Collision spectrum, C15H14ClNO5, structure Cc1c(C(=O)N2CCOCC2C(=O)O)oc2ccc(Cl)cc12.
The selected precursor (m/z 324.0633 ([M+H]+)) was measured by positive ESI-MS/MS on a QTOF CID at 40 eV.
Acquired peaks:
101.039 2
102.047 5
137.016 10
149.016 3
165.011 4
193.005 100
Ion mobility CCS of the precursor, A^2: 170.5
